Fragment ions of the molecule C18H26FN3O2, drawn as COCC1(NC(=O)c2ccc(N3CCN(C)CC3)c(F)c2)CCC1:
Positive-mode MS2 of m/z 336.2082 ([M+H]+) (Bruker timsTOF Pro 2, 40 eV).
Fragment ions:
<Mz>85.076 123.024 136.056 137.064 138.071 164.051 181.077 194.121 195.129 219.093 221.109 247.125 251.119 263.120 279.151 291.149 292.148 308.177 334.193 336.208</Mz>
<ab>29 9 7 60 26 100 16 9 15 14 70 11 85 12 63 21 7 48 14 59</ab>
<label>"C4H9N2+" "C7H4FO+" "C8H7FN+" "C8H8FN+" "C8H9FN+" "C9H7FNO+" "C9H10FN2O+" "C11H15FN2+" "C11H16FN2+" "C12H12FN2O+" "C12H14FN2O+" "C14H16FN2O+" "C13H16FN2O2+" "C14H16FN2O2+" "C15H20FN2O2+" "C16H20FN2O2+" "C15H19FN3O2+" "C16H23FN3O2+" "" "C18H27FN3O2+"</label>
